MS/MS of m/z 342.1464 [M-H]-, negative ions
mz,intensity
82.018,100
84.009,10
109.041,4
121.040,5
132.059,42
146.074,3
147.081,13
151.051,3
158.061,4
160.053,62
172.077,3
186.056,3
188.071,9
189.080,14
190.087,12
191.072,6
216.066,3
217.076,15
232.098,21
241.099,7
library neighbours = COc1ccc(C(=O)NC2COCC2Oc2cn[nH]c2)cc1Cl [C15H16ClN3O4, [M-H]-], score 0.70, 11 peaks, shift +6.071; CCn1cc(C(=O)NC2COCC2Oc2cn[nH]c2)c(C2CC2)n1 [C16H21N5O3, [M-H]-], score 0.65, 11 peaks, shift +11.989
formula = C18H21N3O4
fragments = 232.098 C13H14NO3-, 189.080 C11H11NO2-, 160.053 C8H6N3O-, 132.059 C7H6N3-, 82.018 C3H2N2O-
smiles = O(C)c1ccc(C(=O)NC2COCC2Oc2cn[nH]c2)cc1C1CC1
instrument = Bruker timsTOF Pro 2
collision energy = 40 eV
ccs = 185.8
